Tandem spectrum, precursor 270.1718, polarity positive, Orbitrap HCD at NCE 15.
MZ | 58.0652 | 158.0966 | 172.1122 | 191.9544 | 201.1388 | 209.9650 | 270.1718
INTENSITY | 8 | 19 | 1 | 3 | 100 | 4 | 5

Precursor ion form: [M+H]+. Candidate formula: C15H19N5. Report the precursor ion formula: C15H20N5+. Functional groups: tertiary amine, benzene ring, indole. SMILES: CN(C)CCc1c[nH]c2ccc(Cn3cncn3)cc12. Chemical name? rizatriptan.
